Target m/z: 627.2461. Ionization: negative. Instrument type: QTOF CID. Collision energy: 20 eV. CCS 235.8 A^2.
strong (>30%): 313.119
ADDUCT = [2M-H]-
NEUTRAL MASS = 314.1267
FORMULA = C17H18N2O4
PRECURSOR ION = C34H35N4O8-
